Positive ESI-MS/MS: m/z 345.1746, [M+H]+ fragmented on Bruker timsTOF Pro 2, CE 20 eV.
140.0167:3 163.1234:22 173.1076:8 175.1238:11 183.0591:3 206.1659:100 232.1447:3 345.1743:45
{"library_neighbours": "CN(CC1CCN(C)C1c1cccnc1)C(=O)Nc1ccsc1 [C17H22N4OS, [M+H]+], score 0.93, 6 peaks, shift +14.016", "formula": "C18H24N4OS", "rdbe": "9", "smiles": "Cc1cscc1NC(=O)N(C)CC1CCN(C)C1c1cccnc1"}
